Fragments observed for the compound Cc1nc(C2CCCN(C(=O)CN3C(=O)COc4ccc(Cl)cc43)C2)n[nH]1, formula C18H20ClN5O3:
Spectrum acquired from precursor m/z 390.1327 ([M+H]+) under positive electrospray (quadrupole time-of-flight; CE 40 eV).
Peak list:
# Abundant [over 30%]
167.129 [C8H15N4+]; 168.021 [C8H7ClNO+]; 196.016 [C9H7ClNO2+]
# Less abundant [5 to 30%]
138.103 [C7H12N3+]; 141.011 [C7H6ClO+]
# Low abundance [up to 5%]
136.087 [C7H10N3+]; 165.114 [C8H13N4+]
Ion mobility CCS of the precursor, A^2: 187.8
